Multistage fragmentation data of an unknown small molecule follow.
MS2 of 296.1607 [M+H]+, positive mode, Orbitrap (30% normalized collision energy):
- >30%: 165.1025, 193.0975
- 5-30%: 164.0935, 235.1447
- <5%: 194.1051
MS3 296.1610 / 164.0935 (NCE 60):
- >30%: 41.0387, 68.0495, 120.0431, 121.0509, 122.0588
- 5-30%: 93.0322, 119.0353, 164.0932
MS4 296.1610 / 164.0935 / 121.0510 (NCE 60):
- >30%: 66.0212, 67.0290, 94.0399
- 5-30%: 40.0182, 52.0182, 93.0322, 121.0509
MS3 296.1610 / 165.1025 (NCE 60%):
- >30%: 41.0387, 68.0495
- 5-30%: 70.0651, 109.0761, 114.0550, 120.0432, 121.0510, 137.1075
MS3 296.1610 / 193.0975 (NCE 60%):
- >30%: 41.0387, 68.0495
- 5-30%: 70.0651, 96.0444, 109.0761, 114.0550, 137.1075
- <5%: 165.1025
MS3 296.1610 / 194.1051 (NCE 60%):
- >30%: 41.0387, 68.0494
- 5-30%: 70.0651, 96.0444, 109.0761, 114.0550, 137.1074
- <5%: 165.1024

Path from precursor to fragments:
C14H22N3O4+, minus C5H10NO3 gives C9H12N2O+
C14H22N3O4+, minus C5H9NO3 gives C9H13N2O+
C14H22N3O4+, minus C4H9NO2 gives C10H13N2O2+
C14H22N3O4+, minus C4H8NO2 gives C10H14N2O2+
Formula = C14H21N3O4
Class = Amino acids, peptides, and analogues
Smiles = CC(CC12CCCN1C(=O)C1CCCN1C2=O)OC(N)=O
